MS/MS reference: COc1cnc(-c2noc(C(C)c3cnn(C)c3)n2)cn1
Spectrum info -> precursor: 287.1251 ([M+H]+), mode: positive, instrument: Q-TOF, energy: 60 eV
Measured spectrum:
High: 109.077 [C6H9N2+] | Mid: 81.046 [C4H5N2+]	82.066	83.061 [C4H7N2+] | Low: 67.042	80.050 [C5H6N+]	92.049 [C6H6N+]	93.045 [C5H5N2+]	94.052 [C5H6N2+]
